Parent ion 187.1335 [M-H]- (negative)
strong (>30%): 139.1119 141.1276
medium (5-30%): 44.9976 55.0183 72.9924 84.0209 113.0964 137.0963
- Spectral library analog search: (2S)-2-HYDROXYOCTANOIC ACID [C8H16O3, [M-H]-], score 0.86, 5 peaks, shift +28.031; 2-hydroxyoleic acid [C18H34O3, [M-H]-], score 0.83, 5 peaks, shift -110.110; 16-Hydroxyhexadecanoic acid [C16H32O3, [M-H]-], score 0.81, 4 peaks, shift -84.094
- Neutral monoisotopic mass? 188.1412
- Which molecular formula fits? C10H20O3
- Formula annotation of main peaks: 141.1276 C9H17O-, 139.1119 C9H15O-, 137.0963 C9H13O-, 113.0964 C7H13O-, 55.0183 C3H3O-
- Structure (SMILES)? OC(=O)C(O)CCCCCCCC
- What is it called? hydroxydecanoic acid
- Which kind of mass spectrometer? Orbitrap ID-X
- CE: NCE 60%
